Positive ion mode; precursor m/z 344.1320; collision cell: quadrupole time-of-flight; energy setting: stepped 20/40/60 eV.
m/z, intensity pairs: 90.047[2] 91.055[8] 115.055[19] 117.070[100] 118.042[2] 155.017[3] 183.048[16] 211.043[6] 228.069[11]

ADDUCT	[M+H]+
DIAGNOSTIC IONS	91.055 = benzyl/tropylium
FORMULA	C19H21NO3S
RDBE	10
GROUPS	amide, benzene ring
SMILES	CCS(=O)(=O)c1cccc(CC(=O)NC2CCc3ccccc32)c1
NAME	N-(2,3-dihydro-1H-inden-1-yl)-2-[3-(ethanesulfonyl)phenyl]acetamide
